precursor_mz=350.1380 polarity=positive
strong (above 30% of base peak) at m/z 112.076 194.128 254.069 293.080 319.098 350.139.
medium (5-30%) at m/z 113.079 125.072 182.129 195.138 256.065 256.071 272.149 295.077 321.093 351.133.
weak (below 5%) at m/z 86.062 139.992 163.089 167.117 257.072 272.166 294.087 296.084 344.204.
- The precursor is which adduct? [M+H]+
- Formula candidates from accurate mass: C16H20ClN5O2 (+0.5 ppm), C9H25ClFN7S2 (+6.2 ppm), C8H25Cl2N9S (-6.7 ppm), C19H24FNS2 (-7.7 ppm), C15H25FNO3PS (+8.7 ppm); 70 CHNOPSFCl formulas within 10 ppm
- Give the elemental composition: C16H20ClN5O2
- Note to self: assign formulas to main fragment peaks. 319.098 C15H16ClN4O2+, 293.080 C13H14ClN4O2+, 254.069 C11H13ClN3O2+, 182.129 C9H16N3O+, 139.992 C6H3ClNO+, 125.072 C6H9N2O+, 112.076 C6H10NO+, 86.062 C4H8NO+
- Putative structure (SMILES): CN1CCOC(CNC(=O)c2ccncc2Cl)C1c1ccnn1C
- Instrument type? Bruker timsTOF Pro 2
- CE: 20 eV
- CCS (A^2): 199.5
